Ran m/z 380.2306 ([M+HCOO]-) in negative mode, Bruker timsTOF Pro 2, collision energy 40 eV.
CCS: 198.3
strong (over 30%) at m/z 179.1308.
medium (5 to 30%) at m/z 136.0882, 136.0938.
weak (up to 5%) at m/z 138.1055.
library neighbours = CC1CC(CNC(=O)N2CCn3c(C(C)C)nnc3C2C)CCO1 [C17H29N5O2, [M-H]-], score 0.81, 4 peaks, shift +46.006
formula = C17H29N5O2
smiles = CC(C)c1nnc2n1CCN(C(=O)NCC1CC(C)(C)CO1)C2C
